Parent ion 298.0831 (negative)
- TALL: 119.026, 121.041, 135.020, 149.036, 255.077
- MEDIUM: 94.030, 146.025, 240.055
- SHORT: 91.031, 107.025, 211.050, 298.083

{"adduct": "[M-H]-", "neutral_mass": "299.0906", "formula": "C15H13N3O4", "smiles": "COc1cccc(NC(=O)Cn2c(=O)oc3cccnc32)c1", "instrument": "Bruker timsTOF Pro 2", "collision_energy": "stepped 20/40/60 eV", "ccs": "172.1"}
